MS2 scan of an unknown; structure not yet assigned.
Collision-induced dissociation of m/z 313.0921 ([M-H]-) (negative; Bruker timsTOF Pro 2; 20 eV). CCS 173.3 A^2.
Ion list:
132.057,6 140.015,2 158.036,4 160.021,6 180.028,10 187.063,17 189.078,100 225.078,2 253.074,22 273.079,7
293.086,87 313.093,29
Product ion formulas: 293.086 C13H11F2N4O2-, 253.074 C13H9N4O2-, 189.078 C9H9N4O-, 187.063 C9H7N4O-, 180.028 C6H5F3NO2-. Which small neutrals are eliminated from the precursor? FH (hydrogen fluoride) to 293.086. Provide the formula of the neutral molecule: C13H13F3N4O2. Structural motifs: amide, benzene ring, pyrazole, trifluoromethyl. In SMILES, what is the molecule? [nH]1cc2ccc(NC(=O)CNC(=O)CCC(F)(F)F)cc2n1.
